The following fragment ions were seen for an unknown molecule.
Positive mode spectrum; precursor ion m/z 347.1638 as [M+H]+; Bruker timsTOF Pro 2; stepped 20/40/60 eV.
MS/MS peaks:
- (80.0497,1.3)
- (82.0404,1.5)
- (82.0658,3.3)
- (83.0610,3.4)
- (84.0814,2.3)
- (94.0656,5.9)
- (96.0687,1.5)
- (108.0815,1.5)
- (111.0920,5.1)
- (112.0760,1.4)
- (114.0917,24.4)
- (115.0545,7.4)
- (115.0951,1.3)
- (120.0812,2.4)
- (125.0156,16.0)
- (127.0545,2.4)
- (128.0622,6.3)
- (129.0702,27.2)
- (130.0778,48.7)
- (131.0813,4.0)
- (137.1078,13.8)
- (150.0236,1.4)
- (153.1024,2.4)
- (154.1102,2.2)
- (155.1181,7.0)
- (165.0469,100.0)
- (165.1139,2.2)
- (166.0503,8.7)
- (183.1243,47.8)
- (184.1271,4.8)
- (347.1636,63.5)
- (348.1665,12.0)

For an [M+H]+ ion, the uncharged species has mass 347.1638 - 1.0073 = 346.1565 Da.
Got 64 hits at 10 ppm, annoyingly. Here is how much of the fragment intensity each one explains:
C13H20F2N6O3 +0.1 ppm, 91%
C14H24FN4O3P -1.4 ppm, 92%
C18H23ClN4O +1.4 ppm, 89%
C15H24ClFN4O2 -1.9 ppm, 81%
C17H23N4O2P +1.9 ppm, 89%
C18H23ClN4O or C14H24FN4O3P? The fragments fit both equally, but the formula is C18H23ClN4O (+1.4 ppm, RDBE 9).
Breaking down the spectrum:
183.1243 C8H15N4O+, loss of C10H9Cl
165.0469 C10H10Cl+, loss of C8H14N4O
130.0778 C10H10+, loss of C8H14ClN4O
129.0702 C10H9+, loss of C8H15ClN4O
114.0917 C6H12NO+, loss of C12H12ClN3
Cleavage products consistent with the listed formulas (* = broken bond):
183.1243 *n1cc(CN2CCC(O)CC2)nn1
165.0469 *C1CCCc2ccc(Cl)cc21
130.0778 *c1ccc2c(c1)C(*)CCC2
129.0702 *c1ccc2c(c1)C(*)CCC2
Formula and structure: C18H23ClN4O; OC1CCN(Cc2cn(C3CCCc4ccc(Cl)cc43)nn2)CC1
